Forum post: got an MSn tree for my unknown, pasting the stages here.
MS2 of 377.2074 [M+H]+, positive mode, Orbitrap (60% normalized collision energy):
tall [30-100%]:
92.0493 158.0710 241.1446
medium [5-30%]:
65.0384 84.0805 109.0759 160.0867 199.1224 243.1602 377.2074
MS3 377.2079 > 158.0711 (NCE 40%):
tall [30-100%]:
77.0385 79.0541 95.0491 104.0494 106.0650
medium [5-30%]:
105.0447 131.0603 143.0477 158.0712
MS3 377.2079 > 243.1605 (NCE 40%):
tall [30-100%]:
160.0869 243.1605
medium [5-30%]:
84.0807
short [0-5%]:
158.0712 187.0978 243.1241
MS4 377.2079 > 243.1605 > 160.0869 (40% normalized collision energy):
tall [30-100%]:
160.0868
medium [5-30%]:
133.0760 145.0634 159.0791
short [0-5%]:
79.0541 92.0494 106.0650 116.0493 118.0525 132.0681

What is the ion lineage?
C21H25N6O+ -(C12H17N3O)-> C9H8N3+
C21H25N6O+ -(C7H6N2O)-> C14H19N4+ -(C5H9N)-> C9H10N3+
{"formula": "C21H24N6O", "smiles": "Cc1cc(C)c2c(N3CCCCC3)nc(C(=O)NCc3cccnc3)nc2n1", "name": "5,7-DIMETHYL-4-(PIPERIDIN-1-YL)-N-[(PYRIDIN-3-YL)METHYL]PYRIDO[2,3-D]PYRIMIDINE-2-CARBOXAMIDE"}
